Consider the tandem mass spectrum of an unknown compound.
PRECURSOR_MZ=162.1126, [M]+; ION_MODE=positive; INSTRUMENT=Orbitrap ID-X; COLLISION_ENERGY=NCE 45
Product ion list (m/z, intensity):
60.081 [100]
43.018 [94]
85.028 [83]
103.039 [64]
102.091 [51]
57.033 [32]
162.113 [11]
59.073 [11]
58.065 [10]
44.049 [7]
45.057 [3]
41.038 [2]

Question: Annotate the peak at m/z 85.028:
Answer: C4H5O2+
Question: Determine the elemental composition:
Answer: C7H16NO3+
Question: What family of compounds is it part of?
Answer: Organic nitrogen compounds > Organonitrogen compounds > Quaternary ammonium salts
Question: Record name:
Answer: L-carnitine
Question: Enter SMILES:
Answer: C[N+](C)(C)CC(O)CC(=O)O
